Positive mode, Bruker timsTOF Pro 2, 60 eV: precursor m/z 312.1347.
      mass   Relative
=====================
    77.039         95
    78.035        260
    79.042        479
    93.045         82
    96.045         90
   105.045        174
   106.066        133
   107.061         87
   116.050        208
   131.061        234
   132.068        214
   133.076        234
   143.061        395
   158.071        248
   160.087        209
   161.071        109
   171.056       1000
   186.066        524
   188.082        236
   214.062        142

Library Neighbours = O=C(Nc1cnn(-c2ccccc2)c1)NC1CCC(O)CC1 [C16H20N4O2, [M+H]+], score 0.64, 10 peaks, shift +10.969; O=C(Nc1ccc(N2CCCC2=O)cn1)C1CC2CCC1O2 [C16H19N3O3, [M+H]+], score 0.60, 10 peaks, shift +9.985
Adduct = [M+H]+
Formula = C17H17N3O3
Precursor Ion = C17H18N3O3+
Fragments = 186.066 C10H8N3O+; 171.056 C10H7N2O+; 79.042 C5H5N+
Smiles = O=C(Nc1ccc(Oc2cccnc2)nc1)C1C2CCCOC21
